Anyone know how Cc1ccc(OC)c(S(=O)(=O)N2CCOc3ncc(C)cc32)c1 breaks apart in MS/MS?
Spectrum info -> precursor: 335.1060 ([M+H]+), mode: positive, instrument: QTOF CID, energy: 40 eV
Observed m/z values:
strong (>30%): 109.0528 123.0684 149.0715 150.0791
medium (5-30%): 80.0501 94.0659 95.0735 108.0449 122.0608 135.0559
weak (<5%): 93.0579 121.0766
